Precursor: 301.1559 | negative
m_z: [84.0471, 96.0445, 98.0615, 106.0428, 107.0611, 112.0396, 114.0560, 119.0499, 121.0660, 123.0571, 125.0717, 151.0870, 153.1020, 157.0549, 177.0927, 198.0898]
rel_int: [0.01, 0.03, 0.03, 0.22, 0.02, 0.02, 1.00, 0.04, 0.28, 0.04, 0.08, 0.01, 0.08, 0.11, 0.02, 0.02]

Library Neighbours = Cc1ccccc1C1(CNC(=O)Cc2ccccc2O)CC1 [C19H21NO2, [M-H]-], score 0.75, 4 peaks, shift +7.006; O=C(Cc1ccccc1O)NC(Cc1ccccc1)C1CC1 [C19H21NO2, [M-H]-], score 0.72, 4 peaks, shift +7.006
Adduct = [M-H]-
Neutral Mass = 302.1630
Formula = C17H22N2O3
Smiles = CCc1ccc(O)c(C(=O)N2CCCC2C(=O)NC2CC2)c1
Instrument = Bruker timsTOF Pro 2
Collision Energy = 60 eV
Ccs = 175.7
